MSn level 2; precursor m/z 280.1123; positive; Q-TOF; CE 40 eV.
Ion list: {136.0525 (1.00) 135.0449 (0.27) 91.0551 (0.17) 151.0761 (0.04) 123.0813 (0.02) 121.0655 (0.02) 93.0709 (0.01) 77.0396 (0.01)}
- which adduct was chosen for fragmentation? [M+H]+
- Formula: C13H17N3O2S
- Proposed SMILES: s1c(CC)nnc1NCc1cccc(OC)c1OC
- Title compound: N-[(2,3-dimethoxyphenyl)methyl]-5-ethyl-1,3,4-thiadiazol-2-amine
